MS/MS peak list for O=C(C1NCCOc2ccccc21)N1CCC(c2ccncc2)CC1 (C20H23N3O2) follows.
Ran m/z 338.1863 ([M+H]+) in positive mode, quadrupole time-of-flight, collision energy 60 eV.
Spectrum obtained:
- major (over 30%): 148.0761 [C9H10NO+]
- moderate (5 to 30%): 77.0393 [C6H5+]; 91.0548 [C7H7+]; 103.0546 [C8H7+]; 118.0659 [C8H8N+]; 120.0449 [C7H6NO+]; 120.0814 [C8H10N+]; 121.0652 [C8H9O+]; 131.0496 [C9H7O+]
- minor (up to 5%): 93.0707 [C7H9+]; 107.0500 [C7H7O+]; 133.0526 [C8H7NO+]; 146.0602 [C9H8NO+]; 163.1236 [C10H15N2+]
CCS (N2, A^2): 180.1
